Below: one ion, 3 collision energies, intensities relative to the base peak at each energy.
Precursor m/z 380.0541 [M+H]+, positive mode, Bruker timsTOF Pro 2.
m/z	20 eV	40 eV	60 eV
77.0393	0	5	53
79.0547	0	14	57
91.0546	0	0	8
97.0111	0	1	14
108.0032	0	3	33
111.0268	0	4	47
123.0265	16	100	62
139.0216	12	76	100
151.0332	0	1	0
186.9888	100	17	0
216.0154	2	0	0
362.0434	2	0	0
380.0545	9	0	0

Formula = C16H14FN3O3S2
Smiles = Fc1cccc(-c2nc(CNS(=O)(=O)c3ccc(SC)cc3)no2)c1
